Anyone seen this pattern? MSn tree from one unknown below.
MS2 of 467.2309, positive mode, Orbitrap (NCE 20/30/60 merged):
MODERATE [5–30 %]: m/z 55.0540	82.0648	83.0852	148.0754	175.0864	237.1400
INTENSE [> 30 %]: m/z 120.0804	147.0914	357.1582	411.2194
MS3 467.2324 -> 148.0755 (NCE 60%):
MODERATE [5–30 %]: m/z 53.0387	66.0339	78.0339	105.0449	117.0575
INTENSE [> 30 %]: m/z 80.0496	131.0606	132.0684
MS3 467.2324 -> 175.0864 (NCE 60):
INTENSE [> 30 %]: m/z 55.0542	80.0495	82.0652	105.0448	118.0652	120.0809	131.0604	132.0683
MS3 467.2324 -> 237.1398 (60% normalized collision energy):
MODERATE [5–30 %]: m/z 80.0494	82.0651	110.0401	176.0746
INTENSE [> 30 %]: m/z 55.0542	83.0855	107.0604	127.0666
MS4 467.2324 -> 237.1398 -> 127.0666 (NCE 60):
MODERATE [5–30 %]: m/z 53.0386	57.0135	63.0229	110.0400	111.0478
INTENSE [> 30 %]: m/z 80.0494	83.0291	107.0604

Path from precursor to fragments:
C23H28FN8O2+ -(C13H17FN6O)-> C10H11N2O+
C23H28FN8O2+ -(C10H10N6O)-> C13H18FN2O+ -(C7H10O)-> C6H8FN2+
adduct: [M+H]+
formula: C23H27FN8O2
smiles: O=C(Nc1ccc(F)c(NC(=O)C2CCCCC2)c1)C1CCN(c2ccc3nnnn3n2)CC1
